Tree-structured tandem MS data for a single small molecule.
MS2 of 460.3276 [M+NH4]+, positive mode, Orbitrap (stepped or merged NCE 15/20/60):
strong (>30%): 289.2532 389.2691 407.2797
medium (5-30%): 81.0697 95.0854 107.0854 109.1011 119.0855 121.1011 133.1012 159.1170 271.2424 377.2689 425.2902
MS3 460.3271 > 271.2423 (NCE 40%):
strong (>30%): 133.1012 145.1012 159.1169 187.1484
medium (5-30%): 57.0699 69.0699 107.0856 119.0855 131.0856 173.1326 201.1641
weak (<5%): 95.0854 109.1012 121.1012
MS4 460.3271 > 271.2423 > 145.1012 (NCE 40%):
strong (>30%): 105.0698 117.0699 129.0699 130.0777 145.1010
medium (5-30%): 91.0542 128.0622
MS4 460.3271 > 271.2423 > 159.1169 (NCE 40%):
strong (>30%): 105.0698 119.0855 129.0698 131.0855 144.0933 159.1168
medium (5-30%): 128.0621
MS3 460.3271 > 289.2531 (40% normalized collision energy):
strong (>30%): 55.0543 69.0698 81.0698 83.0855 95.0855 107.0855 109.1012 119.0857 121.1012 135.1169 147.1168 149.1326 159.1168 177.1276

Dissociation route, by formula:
C24H46NO7+ -(C4H15NO7)-> C20H31+ -(C9H18)-> C11H13+
C24H46NO7+ -(C4H15NO7)-> C20H31+ -(C8H16)-> C12H15+
C24H46NO7+ -(C4H13NO6)-> C20H33O+
formula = C24H42O7
smiles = CC(CCOC(=O)CCC(=O)O)CCC1(C)C(C)CCC2(C)C1CC(O)C(O)C2(C)O
